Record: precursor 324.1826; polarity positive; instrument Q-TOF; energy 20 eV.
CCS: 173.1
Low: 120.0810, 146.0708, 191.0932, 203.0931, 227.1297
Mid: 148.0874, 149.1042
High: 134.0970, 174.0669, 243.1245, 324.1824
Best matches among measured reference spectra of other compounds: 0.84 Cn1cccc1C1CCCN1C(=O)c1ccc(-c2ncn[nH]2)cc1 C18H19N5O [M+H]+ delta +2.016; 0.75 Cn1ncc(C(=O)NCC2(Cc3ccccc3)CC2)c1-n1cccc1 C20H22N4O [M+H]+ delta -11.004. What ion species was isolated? [M+H]+. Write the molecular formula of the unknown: C18H21N5O. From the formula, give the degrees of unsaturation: 11. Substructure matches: amide; pyridine; pyrrolidine; pyrazole. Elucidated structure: Cc1cc(C(=O)N2CCCC2c2cccn2C)c2cnn(C)c2n1.
